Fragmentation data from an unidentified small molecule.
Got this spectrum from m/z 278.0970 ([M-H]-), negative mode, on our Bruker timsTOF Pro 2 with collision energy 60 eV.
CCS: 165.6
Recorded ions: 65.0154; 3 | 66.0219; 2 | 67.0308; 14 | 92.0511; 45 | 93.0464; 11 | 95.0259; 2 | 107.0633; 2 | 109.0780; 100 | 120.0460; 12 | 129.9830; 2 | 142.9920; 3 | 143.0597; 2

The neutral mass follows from [M-H]- as 278.0970 + 1.0073 = 279.1043 Da.
Accurate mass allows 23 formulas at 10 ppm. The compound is C13H17N3O2S (+0.5 ppm, 7 rings plus double bonds).
Fragment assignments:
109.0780 C6H9N2-, loss of C7H7NO2S
93.0464 C5H5N2-, loss of C8H11NO2S
92.0511 C6H6N-, loss of C7H10N2O2S
67.0308 C3H3N2-, loss of C10H13NO2S
Assign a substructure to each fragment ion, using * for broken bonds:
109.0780 *c1cnn(C(C)C)c1
92.0511 *Nc1ccccc1*
67.0308 *c1cnn(*)c1
The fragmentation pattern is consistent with Cc1ccccc1NS(=O)(=O)c1cnn(C(C)C)c1, formula C13H17N3O2S.
